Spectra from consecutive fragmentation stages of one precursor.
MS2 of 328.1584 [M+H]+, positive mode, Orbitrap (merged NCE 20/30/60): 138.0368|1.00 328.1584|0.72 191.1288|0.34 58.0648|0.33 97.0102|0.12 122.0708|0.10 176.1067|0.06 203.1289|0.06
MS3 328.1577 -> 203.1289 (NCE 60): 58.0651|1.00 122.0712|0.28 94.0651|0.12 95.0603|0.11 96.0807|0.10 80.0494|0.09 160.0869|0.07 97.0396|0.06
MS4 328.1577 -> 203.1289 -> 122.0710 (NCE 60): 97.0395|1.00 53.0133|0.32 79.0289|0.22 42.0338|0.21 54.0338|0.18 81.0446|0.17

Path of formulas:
C17H22N5S+ -(C6H7NS)-> C11H15N4+ -(C5H7N)-> C6H8N3+
FORMULA: C17H21N5S
SMILES: c1cnc(N2CC3CN(Cc4nc5c(s4)CCC5)CC3C2)nc1
